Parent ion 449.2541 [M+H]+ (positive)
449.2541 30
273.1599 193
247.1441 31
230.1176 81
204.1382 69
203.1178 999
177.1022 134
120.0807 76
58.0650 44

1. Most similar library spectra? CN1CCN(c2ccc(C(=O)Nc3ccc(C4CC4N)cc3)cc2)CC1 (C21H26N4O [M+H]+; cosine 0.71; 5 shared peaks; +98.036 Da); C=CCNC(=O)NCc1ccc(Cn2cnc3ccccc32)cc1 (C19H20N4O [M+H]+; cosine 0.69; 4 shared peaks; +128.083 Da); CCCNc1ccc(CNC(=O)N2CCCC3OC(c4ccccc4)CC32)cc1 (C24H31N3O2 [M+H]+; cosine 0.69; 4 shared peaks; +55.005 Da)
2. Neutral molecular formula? C26H32N4O3
3. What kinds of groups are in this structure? urea; benzene ring; pyrrolidine
4. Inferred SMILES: C1C(c2ccccc2)C2COCCC2N1C(=O)NC(C)c1ccc(NC(=O)NC2CC2)cc1
5. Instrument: Orbitrap ID-X
6. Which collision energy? NCE 15%
